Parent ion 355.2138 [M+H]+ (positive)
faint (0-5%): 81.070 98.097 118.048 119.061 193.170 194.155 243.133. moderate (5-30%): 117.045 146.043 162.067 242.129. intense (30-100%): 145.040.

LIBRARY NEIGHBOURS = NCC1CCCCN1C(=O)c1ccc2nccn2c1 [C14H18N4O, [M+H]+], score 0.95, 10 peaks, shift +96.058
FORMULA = C20H26N4O2
FRAGMENTS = 242.129 C14H16N3O+; 162.067 C8H8N3O+; 145.040 C8H5N2O+; 117.045 C7H5N2+; 98.097 C6H12N+
SMILES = CC1(CC(=O)NC2CCCCC2NC(=O)c2cnc3cc[nH]c3c2)CC1
NAME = rac-N-[(1R,2R)-2-[2-(1-methylcyclopropyl)acetamido]cyclohexyl]-1H-pyrrolo[3,2-b]pyridine-6-carboxamide
INSTRUMENT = Bruker timsTOF Pro 2
COLLISION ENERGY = 40 eV
CCS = 192.7
